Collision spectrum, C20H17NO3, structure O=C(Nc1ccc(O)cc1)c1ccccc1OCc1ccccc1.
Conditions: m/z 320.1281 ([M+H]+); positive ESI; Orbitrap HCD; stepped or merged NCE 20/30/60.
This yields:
Large (above 30% of base peak)	91.0539 [C7H7+]
Medium (5-30%)	121.0282 [C7H5O2+]; 200.1069 [C13H14NO+]; 320.1278 [C20H18NO3+]
Small (below 5%)	65.0383 [C5H5+]; 107.0489 [C7H7O+]; 242.0812 [C14H12NO3+]
